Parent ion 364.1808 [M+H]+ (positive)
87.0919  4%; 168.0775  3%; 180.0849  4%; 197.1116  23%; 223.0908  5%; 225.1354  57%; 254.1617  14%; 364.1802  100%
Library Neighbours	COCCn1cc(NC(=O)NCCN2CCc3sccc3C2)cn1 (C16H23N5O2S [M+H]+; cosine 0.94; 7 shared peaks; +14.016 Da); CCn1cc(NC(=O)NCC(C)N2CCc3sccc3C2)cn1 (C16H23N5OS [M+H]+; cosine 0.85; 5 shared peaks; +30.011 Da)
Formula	C17H25N5O2S
Fragments	254.1617 C11H20N5O2+, 225.1354 C10H17N4O2+, 197.1116 C10H17N2S+
Name	3-[1-(2-methoxyethyl)-1H-pyrazol-4-yl]-1-(2-{4H,5H,6H,7H-thieno[3,2-c]pyridin-5-yl}propyl)urea
Smiles	COCCn1cc(NC(=O)NCC(C)N2CCc3sccc3C2)cn1
Instrument	Bruker timsTOF Pro 2
Collision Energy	20 eV
Ccs	193.5
